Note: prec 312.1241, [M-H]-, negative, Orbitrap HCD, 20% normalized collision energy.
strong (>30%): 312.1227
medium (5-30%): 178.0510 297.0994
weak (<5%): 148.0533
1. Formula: C18H19NO4
2. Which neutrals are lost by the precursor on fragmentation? CH3 (a methyl radical) to 297.0994
3. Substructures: amide; phenol; methoxy; benzene ring
4. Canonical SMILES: COc1cc(C=CC(=O)NCCc2ccc(O)cc2)ccc1O
5. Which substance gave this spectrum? N-trans-Feruloyltyramine
6. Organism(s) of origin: Piper nigrum, Tinospora crispa, Capsicum annuum, Tribulus terrestris and 67 more
